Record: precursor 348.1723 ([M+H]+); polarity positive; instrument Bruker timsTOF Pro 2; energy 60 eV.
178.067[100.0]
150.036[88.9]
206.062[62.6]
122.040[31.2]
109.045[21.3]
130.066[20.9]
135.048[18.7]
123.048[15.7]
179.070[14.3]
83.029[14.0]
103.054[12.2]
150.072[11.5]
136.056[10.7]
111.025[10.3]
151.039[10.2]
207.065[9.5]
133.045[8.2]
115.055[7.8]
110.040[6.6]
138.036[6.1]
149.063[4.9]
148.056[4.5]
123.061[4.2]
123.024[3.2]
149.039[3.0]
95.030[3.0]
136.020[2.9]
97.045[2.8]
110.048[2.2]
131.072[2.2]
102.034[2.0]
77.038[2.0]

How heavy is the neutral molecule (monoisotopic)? 347.1645. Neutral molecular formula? C18H22FN3O3. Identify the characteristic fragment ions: 109.045 = fluorobenzyl. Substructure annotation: amide, lactam, tertiary amine, benzene ring, piperazine, morpholine, aryl fluoride. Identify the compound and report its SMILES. O=C(c1cc(N2CCCC2=O)ccc1F)N1CCN2CCOCC2C1.
